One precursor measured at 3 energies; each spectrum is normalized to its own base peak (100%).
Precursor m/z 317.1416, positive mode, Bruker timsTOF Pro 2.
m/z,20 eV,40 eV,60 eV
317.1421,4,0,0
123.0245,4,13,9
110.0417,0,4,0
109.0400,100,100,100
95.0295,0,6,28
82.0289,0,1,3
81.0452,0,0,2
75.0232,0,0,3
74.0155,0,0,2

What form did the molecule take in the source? [M+H]+. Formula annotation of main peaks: 123.0245 C7H4FO+, 109.0400 C5H5N2O+, 95.0295 C6H4F+. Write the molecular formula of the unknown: C16H17FN4O2. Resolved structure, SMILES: Cn1cc(C(=O)N2CCN(C(=O)c3cccc(F)c3)CC2)cn1.
